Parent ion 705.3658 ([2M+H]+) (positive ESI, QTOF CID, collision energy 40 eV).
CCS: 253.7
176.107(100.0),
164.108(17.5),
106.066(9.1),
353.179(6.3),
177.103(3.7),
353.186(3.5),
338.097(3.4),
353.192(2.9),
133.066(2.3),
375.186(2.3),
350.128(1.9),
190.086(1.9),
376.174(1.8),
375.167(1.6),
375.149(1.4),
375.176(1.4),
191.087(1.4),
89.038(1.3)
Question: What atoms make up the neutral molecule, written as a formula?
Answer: C21H24N2O3
Question: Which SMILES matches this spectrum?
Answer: c1(CNC(=O)C2OCCc3ccccc32)ccc(NC(=O)C(C)C)cc1
